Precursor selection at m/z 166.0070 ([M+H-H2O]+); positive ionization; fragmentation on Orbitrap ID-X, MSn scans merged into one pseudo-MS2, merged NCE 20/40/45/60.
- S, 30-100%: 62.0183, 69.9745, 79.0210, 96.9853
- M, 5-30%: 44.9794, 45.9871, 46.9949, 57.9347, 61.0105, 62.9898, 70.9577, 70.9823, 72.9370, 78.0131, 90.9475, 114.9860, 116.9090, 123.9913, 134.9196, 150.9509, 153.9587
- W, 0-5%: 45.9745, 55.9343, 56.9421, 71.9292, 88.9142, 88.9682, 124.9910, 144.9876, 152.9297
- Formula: C6H5N3O2S
- What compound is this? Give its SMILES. Cc1nn2cc(C(=O)O)nc2s1
